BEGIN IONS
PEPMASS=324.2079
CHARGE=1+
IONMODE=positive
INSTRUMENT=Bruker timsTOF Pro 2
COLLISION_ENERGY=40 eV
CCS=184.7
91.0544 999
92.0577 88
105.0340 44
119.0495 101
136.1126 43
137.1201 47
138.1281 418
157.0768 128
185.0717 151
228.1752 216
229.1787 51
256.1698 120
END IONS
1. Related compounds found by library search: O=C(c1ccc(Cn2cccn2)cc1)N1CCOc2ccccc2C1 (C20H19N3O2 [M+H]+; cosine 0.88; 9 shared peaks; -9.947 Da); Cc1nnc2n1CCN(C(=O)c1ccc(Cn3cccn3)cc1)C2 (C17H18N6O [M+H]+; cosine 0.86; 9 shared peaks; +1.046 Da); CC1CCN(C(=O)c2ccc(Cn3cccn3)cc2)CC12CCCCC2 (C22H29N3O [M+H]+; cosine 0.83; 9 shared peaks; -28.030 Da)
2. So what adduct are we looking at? [M+H]+
3. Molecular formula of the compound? C20H25N3O
4. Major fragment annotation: 228.1752 C16H22N+, 185.0717 C11H9N2O+, 157.0768 C10H9N2+, 138.1281 C9H16N+, 91.0544 C7H7+
5. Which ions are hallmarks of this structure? 105.0340 = benzoyl, 91.0544 = benzyl/tropylium
6. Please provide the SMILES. O=C(c1ccc(Cn2cccn2)cc1)N1CCCC2CCCCC21
